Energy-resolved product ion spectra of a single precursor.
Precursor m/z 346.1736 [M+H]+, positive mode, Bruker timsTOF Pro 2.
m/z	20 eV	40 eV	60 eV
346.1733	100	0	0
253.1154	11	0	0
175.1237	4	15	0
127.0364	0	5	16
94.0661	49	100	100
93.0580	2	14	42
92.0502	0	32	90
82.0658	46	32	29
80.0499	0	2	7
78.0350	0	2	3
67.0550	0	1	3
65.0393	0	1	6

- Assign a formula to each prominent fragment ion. 253.1154 C13H15F2N2O+; 127.0364 C7H5F2+; 82.0658 C5H8N+
- State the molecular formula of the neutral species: C19H21F2N3O
- Annotation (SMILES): c1(CN2CCC(NC(=O)Cc3ccc(F)c(F)c3)CC2)cccnc1
